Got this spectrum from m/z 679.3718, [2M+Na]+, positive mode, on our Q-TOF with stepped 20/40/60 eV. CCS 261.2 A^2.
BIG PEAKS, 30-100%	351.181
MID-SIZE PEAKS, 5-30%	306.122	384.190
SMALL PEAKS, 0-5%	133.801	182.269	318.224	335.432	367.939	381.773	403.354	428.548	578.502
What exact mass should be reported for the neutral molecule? 328.1899. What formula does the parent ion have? C36H48N8NaO4+. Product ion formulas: 306.122 C16H17N3NaO2+. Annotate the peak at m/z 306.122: C16H17N3NaO2+. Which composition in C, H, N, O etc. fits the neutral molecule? C18H24N4O2. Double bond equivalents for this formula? 9. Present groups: amide, benzene ring. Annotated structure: CCNC(=O)c1cccc(C)c1OCc1nnc2n1CCCCC2.
